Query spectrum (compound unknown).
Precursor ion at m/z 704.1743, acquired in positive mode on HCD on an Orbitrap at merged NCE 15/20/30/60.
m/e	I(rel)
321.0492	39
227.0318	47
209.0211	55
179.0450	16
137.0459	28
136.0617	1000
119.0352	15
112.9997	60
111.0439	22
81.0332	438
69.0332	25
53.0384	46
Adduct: [M+H]+
Formula: C25H34N7O13PS
Smiles: COC1C(OP(=O)(OCC2OC(n3cnc4c(N)ncnc43)CC2O)SCOC(=O)OC(C)C)C(CO)OC1n1ccc(=O)[nH]c1=O
Name: Inarigivir soproxil
